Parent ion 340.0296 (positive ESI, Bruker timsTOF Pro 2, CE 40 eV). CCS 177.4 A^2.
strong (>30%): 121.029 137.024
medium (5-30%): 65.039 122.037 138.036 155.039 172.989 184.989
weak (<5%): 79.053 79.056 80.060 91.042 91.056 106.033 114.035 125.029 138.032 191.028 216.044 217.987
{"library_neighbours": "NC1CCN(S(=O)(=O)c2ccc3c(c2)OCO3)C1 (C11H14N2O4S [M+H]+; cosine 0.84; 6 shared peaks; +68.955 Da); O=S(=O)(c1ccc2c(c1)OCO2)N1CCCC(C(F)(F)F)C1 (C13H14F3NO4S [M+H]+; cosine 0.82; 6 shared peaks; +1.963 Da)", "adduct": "[M+H]+", "formula": "C14H10FNO6S", "rdbe": "10", "smiles": "c1(F)cc(NS(=O)(=O)c2ccc3c(c2)OCO3)ccc1C(=O)O", "name": "4-(1,3-dioxaindane-5-sulfonamido)-2-fluorobenzoic acid"}
